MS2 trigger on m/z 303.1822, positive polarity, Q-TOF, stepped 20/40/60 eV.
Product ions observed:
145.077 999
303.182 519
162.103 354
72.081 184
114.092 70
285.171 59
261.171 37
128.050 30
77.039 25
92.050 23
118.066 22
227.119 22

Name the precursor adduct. [M+H]+. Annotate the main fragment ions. 285.171 C16H21N4O+; 261.171 C14H21N4O+; 162.103 C9H12N3+; 145.077 C9H9N2+; 114.092 C6H12NO+; 72.081 C4H10N+. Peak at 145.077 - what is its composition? C9H9N2+. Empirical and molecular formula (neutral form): C16H22N4O2. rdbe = 8. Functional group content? amide, benzene ring, imidazole. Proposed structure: CC(=O)NC(C(=O)NCc1nc2ccccc2n1C)C(C)C.
